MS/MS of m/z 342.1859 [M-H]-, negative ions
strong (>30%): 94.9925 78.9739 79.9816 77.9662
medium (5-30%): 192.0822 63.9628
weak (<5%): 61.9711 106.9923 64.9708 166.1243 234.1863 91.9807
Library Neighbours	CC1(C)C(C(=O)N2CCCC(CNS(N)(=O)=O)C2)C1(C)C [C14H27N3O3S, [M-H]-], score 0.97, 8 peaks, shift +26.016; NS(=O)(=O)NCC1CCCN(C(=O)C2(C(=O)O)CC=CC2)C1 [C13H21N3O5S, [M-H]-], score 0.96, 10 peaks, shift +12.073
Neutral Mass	343.1930
Candidate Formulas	C14H23F2N7O (-0.1 ppm), C16H29N3O3S (+0.6 ppm), C17H22FN7 (+3.2 ppm); 35 CHNOPSFCl formulas within 10 ppm
Formula	C16H29N3O3S
Fragments	94.9925 H3N2O2S-; 79.9816 H2NO2S-; 78.9739 HNO2S-
Smiles	NS(=O)(=O)NCC1CCCN(C(=O)C2CC2C2CCCCC2)C1
Instrument	Bruker timsTOF Pro 2
Collision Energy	60 eV
Ccs	183.1
